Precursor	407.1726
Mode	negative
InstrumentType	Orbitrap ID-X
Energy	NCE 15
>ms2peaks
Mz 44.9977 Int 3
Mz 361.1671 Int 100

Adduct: [M+HCOO]-
Formula: C21H22N4O2
Precursor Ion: C22H23N4O4-
Smiles: N(Cc1ccccc1-n1ccnc1)C(=O)CNC(=O)c1cc(C)cc(C)c1
